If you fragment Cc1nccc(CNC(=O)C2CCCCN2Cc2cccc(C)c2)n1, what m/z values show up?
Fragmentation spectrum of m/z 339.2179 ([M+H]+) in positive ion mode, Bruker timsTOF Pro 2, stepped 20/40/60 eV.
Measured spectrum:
77.0398:5 [C6H5+]
79.0555:5 [C6H7+]
103.0551:5 [C8H7+]
105.0709:84 [C8H9+]
188.1444:100 [C13H18N+]
339.2183:44 [C20H27N4O+]
